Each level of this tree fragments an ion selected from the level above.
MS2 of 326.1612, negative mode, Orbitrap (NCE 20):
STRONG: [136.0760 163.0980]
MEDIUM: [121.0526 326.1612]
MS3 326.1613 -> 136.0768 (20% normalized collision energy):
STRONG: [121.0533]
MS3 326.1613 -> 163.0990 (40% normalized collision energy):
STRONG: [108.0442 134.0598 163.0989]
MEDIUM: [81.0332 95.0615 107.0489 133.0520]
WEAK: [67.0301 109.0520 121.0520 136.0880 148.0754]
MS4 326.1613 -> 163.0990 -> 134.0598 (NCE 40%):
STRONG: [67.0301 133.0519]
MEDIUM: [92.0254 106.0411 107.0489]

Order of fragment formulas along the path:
C17H20N5O2- -(C9H10N4O)-> C8H10NO-
C17H20N5O2- -(C9H9NO2)-> C8H11N4- -(C2H5)-> C6H6N4-
1. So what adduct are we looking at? [M-H]-
2. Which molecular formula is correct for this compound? C17H21N5O2
3. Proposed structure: COc1ccc(C)cc1NC(=O)Nc1cnc(N2CCCC2)nc1
